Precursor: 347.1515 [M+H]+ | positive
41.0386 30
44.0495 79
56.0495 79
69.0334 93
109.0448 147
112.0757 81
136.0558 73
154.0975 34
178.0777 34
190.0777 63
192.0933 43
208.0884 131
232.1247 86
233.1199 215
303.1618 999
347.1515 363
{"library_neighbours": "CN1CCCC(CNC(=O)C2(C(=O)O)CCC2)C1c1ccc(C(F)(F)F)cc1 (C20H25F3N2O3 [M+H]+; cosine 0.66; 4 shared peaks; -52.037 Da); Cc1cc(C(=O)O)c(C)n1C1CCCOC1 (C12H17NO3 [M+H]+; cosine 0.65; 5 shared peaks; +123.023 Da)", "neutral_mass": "346.1441", "formula": "C17H19FN4O3", "smiles": "CC(C)(C(=O)O)C(=O)N1CCn2c(Cc3ccccc3F)nnc2C1", "instrument": "Orbitrap ID-X, MSn scans merged into one pseudo-MS2", "collision_energy": "stepped or merged NCE 20/30/40/60"}
